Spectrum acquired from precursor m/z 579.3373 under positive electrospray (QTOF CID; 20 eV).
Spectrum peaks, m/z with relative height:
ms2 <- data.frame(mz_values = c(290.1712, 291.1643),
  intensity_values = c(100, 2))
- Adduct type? [2M+H]+
- From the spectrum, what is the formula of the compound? C13H19N7O
- Precursor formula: C26H39N14O2+
